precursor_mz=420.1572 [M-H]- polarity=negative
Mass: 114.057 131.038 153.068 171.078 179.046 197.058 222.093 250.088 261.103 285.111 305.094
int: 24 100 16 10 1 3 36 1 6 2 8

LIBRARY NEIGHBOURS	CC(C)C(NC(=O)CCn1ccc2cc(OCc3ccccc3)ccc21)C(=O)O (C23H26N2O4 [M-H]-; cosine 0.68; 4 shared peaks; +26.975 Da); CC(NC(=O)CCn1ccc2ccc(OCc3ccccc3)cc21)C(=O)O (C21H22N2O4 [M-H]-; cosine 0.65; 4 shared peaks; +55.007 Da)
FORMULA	C23H23N3O5
FRAGMENTS	305.094 C18H13N2O3-, 261.103 C17H13N2O-, 222.093 C15H12NO-, 197.058 C8H9N2O4-, 171.078 C7H11N2O3-, 153.068 C7H9N2O2-, 131.038 C8H5NO-, 114.057 C5H8NO2-
NAME	1-{2-[(2-benzyl-3-oxo-2,3-dihydro-1H-isoindol-1-yl)formamido]acetyl}pyrrolidine-2-carboxylic acid
SMILES	O=C(O)C1CCCN1C(=O)CNC(=O)C1c2ccccc2C(=O)N1Cc1ccccc1
INSTRUMENT	Bruker timsTOF Pro 2
COLLISION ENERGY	40 eV
CCS	199.2
